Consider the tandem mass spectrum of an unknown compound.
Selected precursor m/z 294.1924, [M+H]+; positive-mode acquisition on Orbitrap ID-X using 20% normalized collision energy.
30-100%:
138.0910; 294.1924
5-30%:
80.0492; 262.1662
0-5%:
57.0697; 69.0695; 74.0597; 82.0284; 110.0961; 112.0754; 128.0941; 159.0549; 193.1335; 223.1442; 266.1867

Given [M+H]+, one obtains M = 294.1924 - 1.0073 = 293.1851 Da.
Within 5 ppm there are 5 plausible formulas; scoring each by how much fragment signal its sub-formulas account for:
C14H23N5O2 -0.2 ppm, 98%
C14H31NOS2 +1.4 ppm, 14%
C9H24ClN9 +2.7 ppm, 13%
C11H24FN5O3 -4.1 ppm, 24%
On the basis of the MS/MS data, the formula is C14H23N5O2 (-0.2 ppm; 6 rings and double bonds).
Fragment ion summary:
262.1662 C13H20N5O+, loss of methanol (CH4O)
138.0910 C8H12NO+, loss of C6H12N4O
112.0754 C6H10NO+, loss of C8H14N4O
110.0961 C7H12N+, loss of C7H12N4O2
82.0284 C4H4NO+, loss of C10H20N4O
80.0492 C5H6N+, loss of C9H18N4O2
74.0597 C3H8NO+, loss of C11H16N4O
57.0697 C4H9+, loss of C10H15N5O2; butyl cation
Each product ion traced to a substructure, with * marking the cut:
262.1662 *CC(N)Cc1cn(Cc2coc(C(C)(C)C)n2)nn1
138.0910 *Cc1coc(C(C)(C)C)n1
82.0284 *Cc1coc(*)n1
74.0597 *C(N)COC
Formula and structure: C14H23N5O2; COCC(N)Cc1cn(Cc2coc(C(C)(C)C)n2)nn1
